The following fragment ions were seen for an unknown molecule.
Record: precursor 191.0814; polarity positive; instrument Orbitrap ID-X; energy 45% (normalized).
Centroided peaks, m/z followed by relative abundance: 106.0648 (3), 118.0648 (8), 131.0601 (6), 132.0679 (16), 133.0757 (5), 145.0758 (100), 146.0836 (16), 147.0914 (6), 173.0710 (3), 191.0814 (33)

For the [M+H]+ case the neutral comes to 191.0814 - 1.0073 = 190.0741 Da.
Tolerance 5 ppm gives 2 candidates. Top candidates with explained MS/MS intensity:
C10H10N2O2 -0.5 ppm, 100%
C5H11ClN6 +4.0 ppm, 0%
m/z 145.0758 is explained by C10H10N2O2 as C9H9N2+; no subformula of C5H11ClN6 matches it.
Most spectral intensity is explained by C10H10N2O2; it sits at -0.5 ppm with RDBE 7.
Can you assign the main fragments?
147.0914 C9H11N2+, loss of carbon dioxide (CO2)
146.0836 C9H10N2+, loss of CHO2
145.0758 C9H9N2+, loss of formic acid (or H2O + CO) (CH2O2)
133.0757 C8H9N2+, loss of C2H2O2
132.0679 C8H8N2+, loss of C2H3O2
131.0601 C8H7N2+, loss of acetic acid (C2H4O2)
Annotation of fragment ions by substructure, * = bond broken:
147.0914 *Cn1cnc2cc(C)ccc21
146.0836 *Cn1cnc2cc(C)ccc21
145.0758 *Cn1cnc2cc(C)ccc21
133.0757 *n1cnc2cc(C)ccc21
The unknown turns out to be 2-(5-methyl-1H-1,3-benzodiazol-1-yl)acetic acid; its formula is C10H10N2O2 and its SMILES is C(=O)(O)Cn1cnc2cc(C)ccc21.
